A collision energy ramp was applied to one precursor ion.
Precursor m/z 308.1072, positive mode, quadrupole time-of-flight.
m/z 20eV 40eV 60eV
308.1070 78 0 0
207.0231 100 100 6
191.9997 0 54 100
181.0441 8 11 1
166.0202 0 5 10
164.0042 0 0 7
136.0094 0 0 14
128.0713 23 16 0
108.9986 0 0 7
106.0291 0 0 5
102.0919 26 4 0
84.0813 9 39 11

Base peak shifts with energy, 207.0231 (C9H7N2O2S+) first, then 191.9997 (C8H4N2O2S+) at the top of the ramp.
1. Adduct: [M+H]+
2. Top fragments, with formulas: 207.0231 C9H7N2O2S+; 191.9997 C8H4N2O2S+; 181.0441 C8H9N2OS+; 136.0094 C6H4N2S+; 128.0713 C6H10NO2+; 102.0919 C5H12NO+; 84.0813 C5H10N+
3. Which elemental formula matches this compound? C14H17N3O3S
4. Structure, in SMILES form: COc1cccc2sc(NC(=O)N3CCC(O)CC3)nc12
